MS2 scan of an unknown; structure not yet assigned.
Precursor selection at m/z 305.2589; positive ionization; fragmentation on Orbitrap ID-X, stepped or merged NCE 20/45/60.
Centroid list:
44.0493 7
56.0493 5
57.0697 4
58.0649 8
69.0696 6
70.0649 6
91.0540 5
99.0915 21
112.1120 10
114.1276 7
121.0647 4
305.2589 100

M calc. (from [M+H]+): 305.2589 - 1.0073 = 304.2516 Da
3 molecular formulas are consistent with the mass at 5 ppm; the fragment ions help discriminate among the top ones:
C19H32N2O +0.5 ppm, 100%
C16H33FN2O2 -3.2 ppm, 89%
C17H37O2P -4.9 ppm, 12%
Fragment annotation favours C19H32N2O, with a +0.5 ppm error and RDBE of 5.
Candidate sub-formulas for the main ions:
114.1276 C7H16N+, loss of C12H17NO
112.1120 C7H14N+, loss of C12H19NO
99.0915 C5H11N2+, loss of C14H22O
58.0649 C3H8N+, loss of C16H25NO
44.0493 C2H6N+, loss of C17H27NO
Solution: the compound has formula C19H32N2O and SMILES CC(C)(C)c1ccccc1OCCCCCN1CCNCC1.
